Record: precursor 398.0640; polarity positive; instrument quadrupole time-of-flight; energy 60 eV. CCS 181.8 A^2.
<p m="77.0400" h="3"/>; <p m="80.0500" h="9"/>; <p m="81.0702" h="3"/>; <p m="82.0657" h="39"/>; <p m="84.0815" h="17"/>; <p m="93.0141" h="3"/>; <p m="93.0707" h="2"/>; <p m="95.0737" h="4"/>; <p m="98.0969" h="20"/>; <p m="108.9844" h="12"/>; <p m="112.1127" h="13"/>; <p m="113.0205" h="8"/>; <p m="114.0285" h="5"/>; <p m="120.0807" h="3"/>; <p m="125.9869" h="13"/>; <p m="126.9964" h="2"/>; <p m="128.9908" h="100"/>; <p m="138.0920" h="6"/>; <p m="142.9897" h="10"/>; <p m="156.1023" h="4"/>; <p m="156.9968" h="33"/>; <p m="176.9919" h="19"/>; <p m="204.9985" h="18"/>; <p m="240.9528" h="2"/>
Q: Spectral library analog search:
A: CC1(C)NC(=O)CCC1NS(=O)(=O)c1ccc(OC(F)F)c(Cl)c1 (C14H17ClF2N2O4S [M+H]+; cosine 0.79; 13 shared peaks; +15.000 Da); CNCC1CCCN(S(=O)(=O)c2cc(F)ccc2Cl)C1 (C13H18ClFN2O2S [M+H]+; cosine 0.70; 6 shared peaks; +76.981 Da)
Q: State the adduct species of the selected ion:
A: [M+H]+
Q: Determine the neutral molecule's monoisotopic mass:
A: 397.0562
Q: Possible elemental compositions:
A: C15H18ClF2NO5S (+1.2 ppm), C11H21Cl2NO10 (+6.2 ppm), C17H17Cl2N3O4 (-7.3 ppm); 194 CHNOPSFCl formulas within 10 ppm
Q: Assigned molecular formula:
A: C15H18ClF2NO5S
Q: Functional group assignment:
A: carboxylic acid; sulfonamide; benzene ring; piperidine; aryl chloride
Q: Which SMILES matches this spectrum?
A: O=C(O)CCC1CCN(S(=O)(=O)c2ccc(OC(F)F)c(Cl)c2)CC1
Q: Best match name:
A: 3-{1-[3-chloro-4-(difluoromethoxy)benzenesulfonyl]piperidin-4-yl}propanoic acid
